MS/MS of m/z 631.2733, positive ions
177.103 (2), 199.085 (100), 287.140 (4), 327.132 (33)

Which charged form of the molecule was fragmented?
[2M+Na]+
Exact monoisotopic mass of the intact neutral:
304.1423
What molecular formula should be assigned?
C16H20N2O4
Structural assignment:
C1CCN(c2cccc(NC(=O)CC(C)(C)C(=O)O)c2)C1=O
MS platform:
Bruker timsTOF Pro 2
Energy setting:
60 eV
CCS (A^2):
238.9
